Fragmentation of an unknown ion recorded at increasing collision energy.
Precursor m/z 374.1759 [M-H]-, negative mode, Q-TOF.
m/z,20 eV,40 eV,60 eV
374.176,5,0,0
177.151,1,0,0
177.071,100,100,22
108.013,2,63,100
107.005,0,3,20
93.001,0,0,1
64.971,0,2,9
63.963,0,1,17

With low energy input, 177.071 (C6H13N2O2S-) is the prominent product ion; with high energy input, 108.013 (C2H6NO2S-) is.
1. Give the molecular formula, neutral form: C16H29N3O5S
2. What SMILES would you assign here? CCNS(=O)(=O)C1CCN(C(=O)NC2CCOC3(CCOCC3)C2)C1
